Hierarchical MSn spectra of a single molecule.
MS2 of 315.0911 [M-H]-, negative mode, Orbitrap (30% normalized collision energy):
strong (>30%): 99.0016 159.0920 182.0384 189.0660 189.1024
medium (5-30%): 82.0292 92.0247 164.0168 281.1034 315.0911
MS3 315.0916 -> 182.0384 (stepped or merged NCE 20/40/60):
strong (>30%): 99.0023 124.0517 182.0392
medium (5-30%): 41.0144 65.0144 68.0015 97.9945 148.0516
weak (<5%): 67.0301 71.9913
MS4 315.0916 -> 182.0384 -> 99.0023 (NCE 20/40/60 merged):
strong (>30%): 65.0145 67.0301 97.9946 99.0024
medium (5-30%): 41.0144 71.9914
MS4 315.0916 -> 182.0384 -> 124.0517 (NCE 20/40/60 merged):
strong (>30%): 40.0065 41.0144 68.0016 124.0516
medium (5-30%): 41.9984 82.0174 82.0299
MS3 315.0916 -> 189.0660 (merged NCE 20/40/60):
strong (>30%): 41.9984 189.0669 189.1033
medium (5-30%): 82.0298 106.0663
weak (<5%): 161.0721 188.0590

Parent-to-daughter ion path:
C15H15N4O2S- -(C8H7NO)-> C7H8N3OS- -(C4H5NO)-> C3H3N2S-
C15H15N4O2S- -(C8H7NO)-> C7H8N3OS- -(C2H2S)-> C5H6N3O-
C15H15N4O2S- -(C5H6N2S)-> C10H9N2O2-
FORMULA	C15H16N4O2S
SMILES	c1(C)ccccc1NC(=O)N1CCN(c2nccs2)C(=O)C1
